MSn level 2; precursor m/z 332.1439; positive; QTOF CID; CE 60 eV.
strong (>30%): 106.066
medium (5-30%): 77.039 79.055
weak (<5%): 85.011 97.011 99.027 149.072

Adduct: [M+H]+
Formula: C17H21N3O2S
Smiles: Cc1cccc(CNC(=O)N2CC(C)OC(c3ccsc3)C2)n1
